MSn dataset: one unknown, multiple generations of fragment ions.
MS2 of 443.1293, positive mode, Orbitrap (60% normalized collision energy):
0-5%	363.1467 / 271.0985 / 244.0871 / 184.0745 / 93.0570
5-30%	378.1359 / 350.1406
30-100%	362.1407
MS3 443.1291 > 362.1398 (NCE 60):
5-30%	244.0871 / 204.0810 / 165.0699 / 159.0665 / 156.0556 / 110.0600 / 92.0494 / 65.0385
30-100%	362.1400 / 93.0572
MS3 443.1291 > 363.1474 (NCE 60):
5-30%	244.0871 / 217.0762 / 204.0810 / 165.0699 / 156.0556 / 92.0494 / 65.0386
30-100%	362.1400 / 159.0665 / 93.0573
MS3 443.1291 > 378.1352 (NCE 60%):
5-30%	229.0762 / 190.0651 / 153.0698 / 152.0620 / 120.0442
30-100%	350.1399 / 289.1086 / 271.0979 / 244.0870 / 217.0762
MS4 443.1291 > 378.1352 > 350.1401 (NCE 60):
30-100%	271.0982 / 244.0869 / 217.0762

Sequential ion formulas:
C23H19N6O2S+ -(H3NO2S)-> C23H16N5+
C23H19N6O2S+ -(H2NO2S)-> C23H17N5+
ADDUCT: [M+H]+
FORMULA: C23H18N6O2S
SMILES: c1nc2nc(Nc3ccc(S(N)(=O)=O)cc3)nc(-c3cccc(-c4ccccc4)c3)c2[nH]1
NAME: CDK2 inhibitor 73
